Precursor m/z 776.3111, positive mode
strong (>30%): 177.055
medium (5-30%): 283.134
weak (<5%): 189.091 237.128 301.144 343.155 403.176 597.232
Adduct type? [M+NH4]+. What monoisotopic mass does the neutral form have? 758.2786. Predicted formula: C38H46O16. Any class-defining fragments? 177.055 = feruloyl acylium. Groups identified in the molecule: ester, lactone, alcohol, methoxy, glycoside, benzene ring, furan. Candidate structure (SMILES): C1(OC(C)=O)C(OC(C)=O)CC(OC(=O)C=Cc2ccc(OC3OC(CO)C(O)C(O)C3O)c(OC)c2)C2CCC3C(=O)OC(c4ccoc4)CC3(C)C21. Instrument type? Orbitrap ID-X. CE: 15% (normalized).
